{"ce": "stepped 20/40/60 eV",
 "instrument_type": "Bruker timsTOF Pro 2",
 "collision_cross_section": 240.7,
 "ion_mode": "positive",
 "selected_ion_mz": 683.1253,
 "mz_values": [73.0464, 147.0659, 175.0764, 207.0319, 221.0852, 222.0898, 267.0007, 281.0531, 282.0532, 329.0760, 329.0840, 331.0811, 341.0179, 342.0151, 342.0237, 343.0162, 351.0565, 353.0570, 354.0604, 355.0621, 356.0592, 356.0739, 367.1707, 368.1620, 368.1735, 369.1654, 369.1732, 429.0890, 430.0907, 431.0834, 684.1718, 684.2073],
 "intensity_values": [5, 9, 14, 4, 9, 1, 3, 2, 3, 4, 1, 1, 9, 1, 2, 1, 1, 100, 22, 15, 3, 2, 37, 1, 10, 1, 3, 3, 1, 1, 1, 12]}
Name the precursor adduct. [2M+Na]+. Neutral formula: C16H14N2O4S. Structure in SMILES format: O=C(NCc1ccco1)c1ccc(C(=O)NCc2ccco2)s1.
